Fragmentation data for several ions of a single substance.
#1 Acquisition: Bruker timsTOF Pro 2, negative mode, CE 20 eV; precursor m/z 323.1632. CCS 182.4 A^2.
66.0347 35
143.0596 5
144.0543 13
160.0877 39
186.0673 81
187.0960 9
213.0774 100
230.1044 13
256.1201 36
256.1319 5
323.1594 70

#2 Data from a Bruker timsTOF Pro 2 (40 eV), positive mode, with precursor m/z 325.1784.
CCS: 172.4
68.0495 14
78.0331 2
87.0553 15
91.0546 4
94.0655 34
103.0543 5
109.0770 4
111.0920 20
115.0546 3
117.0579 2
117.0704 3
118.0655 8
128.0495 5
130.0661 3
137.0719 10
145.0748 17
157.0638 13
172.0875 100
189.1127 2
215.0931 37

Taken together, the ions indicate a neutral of 324.1705 from 323.1632 as [M-H]-, 324.1711 from 325.1784 as [M+H]+.
Best-fit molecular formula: C17H20N6O. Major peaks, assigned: from the [M+H]+ precursor, 215.0931 C11H11N4O+, 172.0875 C10H10N3+, 145.0748 C9H9N2+, 111.0920 C6H11N2+, 94.0655 C6H8N+. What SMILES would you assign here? CC(NC(=O)NCCn1cccc1)c1cccc(-n2cncn2)c1. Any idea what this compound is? 3-[2-(1H-pyrrol-1-yl)ethyl]-1-{1-[3-(1H-1,2,4-triazol-1-yl)phenyl]ethyl}urea.
